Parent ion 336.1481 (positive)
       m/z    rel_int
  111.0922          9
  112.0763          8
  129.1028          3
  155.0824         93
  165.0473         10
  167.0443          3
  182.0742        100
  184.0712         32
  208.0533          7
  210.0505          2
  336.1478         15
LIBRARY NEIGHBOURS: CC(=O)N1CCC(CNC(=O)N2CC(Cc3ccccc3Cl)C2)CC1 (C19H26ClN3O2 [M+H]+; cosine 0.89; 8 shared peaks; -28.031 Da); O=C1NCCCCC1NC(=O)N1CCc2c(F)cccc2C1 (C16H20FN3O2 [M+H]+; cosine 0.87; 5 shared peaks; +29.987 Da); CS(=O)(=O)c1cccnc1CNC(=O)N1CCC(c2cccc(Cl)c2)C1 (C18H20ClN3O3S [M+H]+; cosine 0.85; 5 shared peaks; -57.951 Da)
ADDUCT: [M+H]+
FORMULA: C17H22ClN3O2
FRAGMENTS: 182.0742 C10H13ClN+, 165.0473 C10H10Cl+, 155.0824 C7H11N2O2+
SMILES: O=C1CCCN1CCNC(=O)N1CCCC1c1cccc(Cl)c1
INSTRUMENT: Bruker timsTOF Pro 2
COLLISION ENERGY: 20 eV
CCS: 179.3
